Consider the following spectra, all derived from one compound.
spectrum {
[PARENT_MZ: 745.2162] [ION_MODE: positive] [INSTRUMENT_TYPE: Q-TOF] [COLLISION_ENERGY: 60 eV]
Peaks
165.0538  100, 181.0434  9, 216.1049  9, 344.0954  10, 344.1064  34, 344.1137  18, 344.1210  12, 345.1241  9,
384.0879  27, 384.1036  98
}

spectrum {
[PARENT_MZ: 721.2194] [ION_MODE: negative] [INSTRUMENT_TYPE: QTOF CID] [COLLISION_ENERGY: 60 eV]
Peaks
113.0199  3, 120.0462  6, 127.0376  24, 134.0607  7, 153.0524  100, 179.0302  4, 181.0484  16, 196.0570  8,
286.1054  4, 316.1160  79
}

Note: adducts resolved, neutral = 361.1135 from 745.2162 as [2M+Na]+, 361.1133 from 721.2194 as [2M-H]-.
Formula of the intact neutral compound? C19H17F2NO4. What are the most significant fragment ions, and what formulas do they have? from the [2M+Na]+ precursor, 344.1064 C17H17F2NNaO3+, 165.0538 C9H9O3+. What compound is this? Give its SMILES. COc1ccc(CNC(=O)C2CC2c2ccc(F)c(F)c2)cc1C(=O)O.
